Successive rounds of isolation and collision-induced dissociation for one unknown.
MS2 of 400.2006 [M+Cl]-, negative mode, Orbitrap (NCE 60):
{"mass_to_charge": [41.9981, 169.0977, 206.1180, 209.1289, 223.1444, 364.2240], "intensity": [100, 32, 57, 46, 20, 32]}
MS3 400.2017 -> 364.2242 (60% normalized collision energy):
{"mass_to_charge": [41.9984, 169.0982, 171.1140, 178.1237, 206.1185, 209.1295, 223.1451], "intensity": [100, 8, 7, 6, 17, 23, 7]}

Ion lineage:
C19H31ClN3O4- -(ClH)-> C19H30N3O4-
{"formula": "C19H31N3O4", "smiles": "CC1CC(C)(C)CC2(C1)NC(=O)N(CC(=O)NC(C)(CO)C1CC1)C2=O"}
